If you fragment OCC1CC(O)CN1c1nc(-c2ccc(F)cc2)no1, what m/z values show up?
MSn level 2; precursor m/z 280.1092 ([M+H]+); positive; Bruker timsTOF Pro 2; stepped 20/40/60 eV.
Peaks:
82.0296 18
82.0658 15 "C5H8N+"
83.0500 19 "C5H7O+"
98.0606 30 "C5H8NO+"
126.0555 11
137.0516 22 "C7H6FN2+"
144.0661 100
280.1101 31 "C13H15FN3O3+"
